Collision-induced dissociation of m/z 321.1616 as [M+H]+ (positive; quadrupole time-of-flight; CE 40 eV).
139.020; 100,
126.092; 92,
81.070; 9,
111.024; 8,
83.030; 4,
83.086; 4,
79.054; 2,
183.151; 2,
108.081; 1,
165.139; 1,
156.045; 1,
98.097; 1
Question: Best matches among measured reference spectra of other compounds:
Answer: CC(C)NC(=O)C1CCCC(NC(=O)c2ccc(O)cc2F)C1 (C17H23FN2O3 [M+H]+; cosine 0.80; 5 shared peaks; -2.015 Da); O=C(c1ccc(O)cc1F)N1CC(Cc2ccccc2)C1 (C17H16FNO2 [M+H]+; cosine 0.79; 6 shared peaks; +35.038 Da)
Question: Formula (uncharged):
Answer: C17H21FN2O3
Question: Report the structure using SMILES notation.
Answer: O=C(NC1CCCC(C(=O)NC2CC2)C1)c1cc(F)ccc1O
